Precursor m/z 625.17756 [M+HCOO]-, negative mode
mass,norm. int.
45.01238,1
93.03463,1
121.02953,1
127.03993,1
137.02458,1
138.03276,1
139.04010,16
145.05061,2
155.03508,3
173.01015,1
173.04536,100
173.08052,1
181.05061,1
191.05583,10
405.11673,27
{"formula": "C27H32O14", "class": "Carbohydrates and carbohydrate conjugates", "smiles": "O=C(OCC1OC(Oc2ccc(O)cc2COC(=O)C2(O)C(O)CCC(O)C2O)C(O)C(O)C1O)c1ccccc1", "instrument": "Orbitrap ID-X", "collision_energy": "NCE 20%"}
